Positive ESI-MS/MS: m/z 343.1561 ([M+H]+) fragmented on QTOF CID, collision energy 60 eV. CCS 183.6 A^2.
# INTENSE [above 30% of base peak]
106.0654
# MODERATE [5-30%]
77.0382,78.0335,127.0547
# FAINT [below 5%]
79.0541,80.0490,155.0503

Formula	C21H18N4O
Name	N-{1-[2-(pyridin-4-yl)ethyl]-1H-pyrazol-3-yl}naphthalene-1-carboxamide
Smiles	c1(NC(=O)c2cccc3ccccc23)ccn(CCc2ccncc2)n1
